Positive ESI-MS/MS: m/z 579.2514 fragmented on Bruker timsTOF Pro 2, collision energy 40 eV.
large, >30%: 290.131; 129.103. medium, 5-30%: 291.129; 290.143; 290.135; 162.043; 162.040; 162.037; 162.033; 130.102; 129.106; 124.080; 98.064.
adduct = [2M+H]+
formula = C15H16FN3O2
precursor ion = C30H33F2N6O4+
fragments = 129.103 C6H13N2O+
smiles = CNC(=O)C1CCN(C(=O)c2c[nH]c3cccc(F)c23)C1
name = 1-(4-fluoro-1H-indole-3-carbonyl)-N-methylpyrrolidine-3-carboxamide
